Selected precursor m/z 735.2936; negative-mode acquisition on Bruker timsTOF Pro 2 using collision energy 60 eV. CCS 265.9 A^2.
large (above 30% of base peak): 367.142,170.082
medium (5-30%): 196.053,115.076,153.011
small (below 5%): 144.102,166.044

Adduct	[2M-H]-
Formula	C18H25ClN2O4
Fragments	367.142 C18H24ClN2O4-; 196.053 C10H11ClNO-; 170.082 C8H12NO3-
Name	2-({[2-(3-chlorophenyl)morpholine-4-carbonyl]amino}methyl)-4-methylpentanoic acid
Smiles	CC(C)CC(CNC(=O)N1CCOC(c2cccc(Cl)c2)C1)C(=O)O
